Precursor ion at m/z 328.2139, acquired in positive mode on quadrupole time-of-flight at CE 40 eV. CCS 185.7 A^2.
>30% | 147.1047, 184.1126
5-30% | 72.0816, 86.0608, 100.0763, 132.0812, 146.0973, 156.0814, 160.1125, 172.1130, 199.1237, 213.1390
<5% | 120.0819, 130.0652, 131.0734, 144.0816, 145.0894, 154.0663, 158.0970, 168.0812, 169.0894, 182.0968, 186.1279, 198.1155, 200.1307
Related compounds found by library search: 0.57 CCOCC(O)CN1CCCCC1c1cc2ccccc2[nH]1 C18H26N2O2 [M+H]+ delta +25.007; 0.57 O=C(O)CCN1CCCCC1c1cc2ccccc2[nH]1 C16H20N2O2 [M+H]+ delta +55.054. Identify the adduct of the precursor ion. [M+H]+. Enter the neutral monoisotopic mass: 327.2059. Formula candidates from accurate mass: C18H25N5O (+2.2 ppm), C14H31ClFN3O2 (-6.9 ppm), C15H29N5OS (-8.1 ppm), C12H30ClN5O3 (+8.9 ppm); 17 CHNOPSFCl formulas within 10 ppm. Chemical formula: C18H25N5O. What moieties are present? amide, aniline nitrogen, benzene ring. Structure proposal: C1CCN(Cc2cn(CC(=O)N(C)CC)nn2)c2ccc(C)cc21.
